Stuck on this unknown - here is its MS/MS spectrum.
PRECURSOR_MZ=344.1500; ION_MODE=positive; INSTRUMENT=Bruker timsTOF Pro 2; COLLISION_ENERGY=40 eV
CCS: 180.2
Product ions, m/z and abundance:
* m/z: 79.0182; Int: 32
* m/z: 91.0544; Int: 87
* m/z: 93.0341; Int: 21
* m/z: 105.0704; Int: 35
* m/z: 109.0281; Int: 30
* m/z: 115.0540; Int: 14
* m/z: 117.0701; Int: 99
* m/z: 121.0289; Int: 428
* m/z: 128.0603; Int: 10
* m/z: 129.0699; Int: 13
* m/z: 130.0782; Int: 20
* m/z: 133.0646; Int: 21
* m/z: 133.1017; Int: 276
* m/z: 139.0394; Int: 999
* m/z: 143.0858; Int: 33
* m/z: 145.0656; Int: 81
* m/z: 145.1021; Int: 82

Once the [M+H]+ adduct is accounted for, M = 344.1500 - 1.0073 = 343.1427 Da.
Within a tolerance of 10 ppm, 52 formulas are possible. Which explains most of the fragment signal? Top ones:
C12H21N7O3S +0.2 ppm, 100%
C16H22FNO6 -1.1 ppm, 100%
C19H21NO5 +2.2 ppm, 100%
C14H22ClN5O3 +4.7 ppm, 100%
Coverage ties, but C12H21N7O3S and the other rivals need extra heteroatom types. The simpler C19H21NO5 is right (+2.2 ppm; RDBE 10).
Top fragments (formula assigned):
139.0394 C7H7O3+, loss of C12H15NO2
133.1017 C10H13+, loss of C9H9NO5
121.0289 C7H5O2+, loss of C12H17NO3
117.0701 C9H9+, loss of C10H13NO5
91.0544 C7H7+, loss of C12H15NO5; benzyl/tropylium
Compound: Cc1oc(CNC(=O)C2CCCOC2c2ccccc2)cc1C(=O)O; Formula: C19H21NO5
